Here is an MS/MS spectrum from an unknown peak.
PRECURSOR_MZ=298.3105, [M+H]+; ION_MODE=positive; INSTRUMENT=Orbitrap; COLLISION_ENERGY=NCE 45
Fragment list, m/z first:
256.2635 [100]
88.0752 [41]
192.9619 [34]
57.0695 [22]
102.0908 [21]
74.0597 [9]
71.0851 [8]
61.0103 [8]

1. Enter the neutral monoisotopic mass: 297.3032
2. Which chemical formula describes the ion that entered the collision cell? C19H40NO+
3. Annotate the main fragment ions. 256.2635 C16H34NO+; 102.0908 C5H12NO+; 88.0752 C4H10NO+; 74.0597 C3H8NO+; 57.0695 C4H9+
4. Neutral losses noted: C3H6 (propene) to 256.2635
5. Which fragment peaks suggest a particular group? 57.0695 = butyl cation
6. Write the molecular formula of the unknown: C19H39NO
7. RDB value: 1
8. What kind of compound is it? Lipids and lipid-like molecules > Fatty Acyls
9. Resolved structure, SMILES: C(CCCCCCCCCCCCCC)C(=O)NC(C)C
10. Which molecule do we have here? Palmitoylisopropylamide
